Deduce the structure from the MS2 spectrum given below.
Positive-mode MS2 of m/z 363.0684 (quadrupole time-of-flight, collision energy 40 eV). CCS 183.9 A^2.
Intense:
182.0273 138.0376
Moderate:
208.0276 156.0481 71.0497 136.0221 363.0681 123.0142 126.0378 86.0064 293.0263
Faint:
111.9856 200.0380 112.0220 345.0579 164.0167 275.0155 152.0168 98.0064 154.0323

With [M+H]+ as the ion type, we get M = 363.0684 - 1.0073 = 362.0611.
Got 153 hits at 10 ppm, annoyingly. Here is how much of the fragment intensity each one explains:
C13H18N2O6S2 +1.4 ppm, 100%
C16H15ClN4O2S +1.9 ppm, 98%
C15H15N4O3PS +2.4 ppm, 100%
Equally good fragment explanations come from C16H15ClN4O2S and C13H18N2O6S2. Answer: C16H15ClN4O2S, with +1.9 ppm error and RDBE 11.
Fragment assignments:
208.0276 C9H7ClN3O+, loss of C7H9NOS
182.0273 C8H8NO2S+, loss of C8H8ClN3
156.0481 C7H10NOS+, loss of C9H6ClN3O
138.0376 C7H8NS+, loss of C9H8ClN3O2
136.0221 C7H6NS+, loss of C9H10ClN3O2
123.0142 C6H5NS+, loss of C10H11ClN3O2
71.0497 C4H7O+, loss of C12H9ClN4OS
Matched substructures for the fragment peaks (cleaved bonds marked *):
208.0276 *C(=O)Nc1nc2cccc(Cl)c2n1C
182.0273 *C(=O)c1csc(C2CCCO2)n1
156.0481 *c1csc(C2CCCO2)n1
71.0497 *C1CCCO1
Confirmed: Cn1c(NC(=O)c2csc(C3CCCO3)n2)nc2cccc(Cl)c21 (C16H15ClN4O2S).
